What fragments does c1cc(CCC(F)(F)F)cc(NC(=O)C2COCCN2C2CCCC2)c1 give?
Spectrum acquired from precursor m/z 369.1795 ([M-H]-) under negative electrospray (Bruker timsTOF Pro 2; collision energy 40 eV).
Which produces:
MZ 150.0932 INT 0.04
MZ 161.0505 INT 0.02
MZ 168.0632 INT 0.11 "C9H8F2N-"
MZ 188.0691 INT 0.92 "C9H9F3N-"
MZ 216.0668 INT 0.04
MZ 256.0956 INT 0.03 "C13H13F3NO-"
MZ 301.1182 INT 0.04 "C14H16F3N2O2-"
MZ 339.1685 INT 0.09 "C18H22F3N2O-"
MZ 369.1792 INT 1.00 "C19H24F3N2O2-"
CCS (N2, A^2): 202.1
